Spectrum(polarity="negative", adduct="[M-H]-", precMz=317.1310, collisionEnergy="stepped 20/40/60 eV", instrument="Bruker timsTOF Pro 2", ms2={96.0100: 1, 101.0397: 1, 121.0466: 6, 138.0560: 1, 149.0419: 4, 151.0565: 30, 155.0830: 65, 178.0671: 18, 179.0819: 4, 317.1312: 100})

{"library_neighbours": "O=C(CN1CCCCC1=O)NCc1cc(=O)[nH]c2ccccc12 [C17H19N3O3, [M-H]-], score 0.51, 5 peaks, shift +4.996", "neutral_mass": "318.1380", "formula": "C17H19FN2O3", "groups": "amide, lactam, benzene ring, furan, aryl fluoride", "smiles": "C(=O)(NCc1oc2ccc(F)cc2c1C)C1CCN(C)C(=O)C1"}
